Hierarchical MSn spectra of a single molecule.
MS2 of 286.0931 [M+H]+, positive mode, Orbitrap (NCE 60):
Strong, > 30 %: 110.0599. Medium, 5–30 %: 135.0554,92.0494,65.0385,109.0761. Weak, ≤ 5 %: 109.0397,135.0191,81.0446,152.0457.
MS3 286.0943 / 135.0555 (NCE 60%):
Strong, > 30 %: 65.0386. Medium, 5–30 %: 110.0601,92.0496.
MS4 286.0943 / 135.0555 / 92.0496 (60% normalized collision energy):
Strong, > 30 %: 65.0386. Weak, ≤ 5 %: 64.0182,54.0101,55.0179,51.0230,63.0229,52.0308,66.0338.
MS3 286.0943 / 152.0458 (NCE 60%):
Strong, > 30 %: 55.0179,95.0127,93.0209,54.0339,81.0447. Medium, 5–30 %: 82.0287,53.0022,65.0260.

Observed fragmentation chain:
C13H12N5O3+, minus C6H5N3O2 gives C7H7N2O+, minus CHNO gives C6H6N+
C13H12N5O3+, minus C7H6N2O gives C6H6N3O2+
Identify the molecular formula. C13H11N5O3. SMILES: n1nc(-c2ccco2)oc1NC(=O)NCc1ccccn1.
